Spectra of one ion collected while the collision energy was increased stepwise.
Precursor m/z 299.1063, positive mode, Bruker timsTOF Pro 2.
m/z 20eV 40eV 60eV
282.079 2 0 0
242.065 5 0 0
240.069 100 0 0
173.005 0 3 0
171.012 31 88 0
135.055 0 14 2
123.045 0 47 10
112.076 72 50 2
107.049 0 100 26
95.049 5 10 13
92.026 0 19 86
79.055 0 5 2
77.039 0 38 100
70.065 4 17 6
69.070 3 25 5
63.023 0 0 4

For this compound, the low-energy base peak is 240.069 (C11H14NO3S+) and the high-energy base peak is 77.039 (C6H5+).
1. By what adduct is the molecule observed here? [M+H]+
2. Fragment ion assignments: 240.069 C11H14NO3S+; 171.012 C7H7O3S+; 112.076 C6H10NO+; 107.049 C7H7O+; 95.049 C6H7O+; 92.026 C6H4O+; 77.039 C6H5+; 70.065 C4H8N+
3. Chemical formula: C13H18N2O4S
4. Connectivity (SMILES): COc1ccc(S(=O)(=O)NC2(CC(N)=O)CCC2)cc1
